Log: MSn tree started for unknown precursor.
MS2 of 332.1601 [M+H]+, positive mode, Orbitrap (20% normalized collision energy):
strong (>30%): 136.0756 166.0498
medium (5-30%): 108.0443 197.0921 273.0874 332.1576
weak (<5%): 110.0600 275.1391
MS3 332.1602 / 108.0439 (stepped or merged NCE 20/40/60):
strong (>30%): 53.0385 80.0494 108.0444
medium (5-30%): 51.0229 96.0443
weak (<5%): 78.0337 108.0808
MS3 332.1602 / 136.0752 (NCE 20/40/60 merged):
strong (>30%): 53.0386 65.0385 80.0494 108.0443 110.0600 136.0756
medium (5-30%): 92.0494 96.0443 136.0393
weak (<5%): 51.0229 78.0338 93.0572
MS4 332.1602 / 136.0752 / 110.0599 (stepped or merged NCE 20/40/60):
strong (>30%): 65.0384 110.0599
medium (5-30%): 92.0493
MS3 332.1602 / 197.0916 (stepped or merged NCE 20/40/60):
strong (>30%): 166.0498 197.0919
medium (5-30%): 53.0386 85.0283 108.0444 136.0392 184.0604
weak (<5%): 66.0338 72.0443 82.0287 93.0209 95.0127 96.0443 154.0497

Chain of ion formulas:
C17H22N3O4+, minus C11H16N2O3 gives C6H6NO+
C17H22N3O4+, minus C9H12N2O3 gives C8H10NO+, minus C2H2 gives C6H8NO+
C17H22N3O4+, minus C8H9NO gives C9H13N2O3+
Provide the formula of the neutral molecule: C17H21N3O4. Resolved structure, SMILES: CCOc1ncccc1CN(C)C(=O)c1ccc(OC)nc1OC.
